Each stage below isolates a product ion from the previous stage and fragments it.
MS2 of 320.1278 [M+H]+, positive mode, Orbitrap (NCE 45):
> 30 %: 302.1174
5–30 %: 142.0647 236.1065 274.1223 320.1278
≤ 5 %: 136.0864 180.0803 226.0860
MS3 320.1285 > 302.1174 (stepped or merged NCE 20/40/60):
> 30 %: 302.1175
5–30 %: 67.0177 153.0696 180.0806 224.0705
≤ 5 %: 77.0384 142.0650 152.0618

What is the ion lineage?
C20H18NO3+ -(H2O)-> C20H16NO2+
Q: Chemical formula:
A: C20H17NO3
Q: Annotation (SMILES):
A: CC(=O)c1c(O)c(C)c(-c2ccccc2)n(-c2ccccc2)c1=O
